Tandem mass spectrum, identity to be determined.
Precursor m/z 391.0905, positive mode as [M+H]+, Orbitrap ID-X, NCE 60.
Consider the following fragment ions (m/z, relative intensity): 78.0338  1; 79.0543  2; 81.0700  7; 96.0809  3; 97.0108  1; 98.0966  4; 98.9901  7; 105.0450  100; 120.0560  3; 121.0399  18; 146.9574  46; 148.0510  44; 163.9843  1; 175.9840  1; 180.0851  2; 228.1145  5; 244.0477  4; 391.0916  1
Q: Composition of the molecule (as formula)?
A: C17H18N4O3S2
Q: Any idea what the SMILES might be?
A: O=S(=O)(NC1(c2nc(-c3cccnc3)no2)CCCCC1)c1cccs1
